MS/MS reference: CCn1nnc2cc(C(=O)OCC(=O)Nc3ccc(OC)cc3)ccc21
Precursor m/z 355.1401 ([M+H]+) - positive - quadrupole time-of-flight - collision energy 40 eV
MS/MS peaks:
192.077: 100 [C9H10N3O2+] | 164.046: 78 [C7H6N3O2+] | 118.029: 59 [C7H4NO+] | 174.067: 24 [C9H8N3O+] | 146.036: 8 [C7H4N3O+] | 90.034: 5 [C6H4N+] | 136.076: 4 [C8H10NO+] | 117.058: 3 [C8H7N+] | 91.055: 3 [C7H7+]
